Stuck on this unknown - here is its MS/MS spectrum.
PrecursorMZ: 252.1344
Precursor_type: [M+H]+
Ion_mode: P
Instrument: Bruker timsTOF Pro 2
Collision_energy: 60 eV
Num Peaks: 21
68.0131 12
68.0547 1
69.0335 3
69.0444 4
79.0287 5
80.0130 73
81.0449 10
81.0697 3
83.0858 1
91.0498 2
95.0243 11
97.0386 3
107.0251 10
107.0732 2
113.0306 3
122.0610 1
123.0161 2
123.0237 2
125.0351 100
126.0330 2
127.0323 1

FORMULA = C12H17N3O3
GROUPS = carboxylic acid; amide; pyrazole
SMILES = O=C(Cn1cc(C(=O)O)cn1)NC1CCCCC1
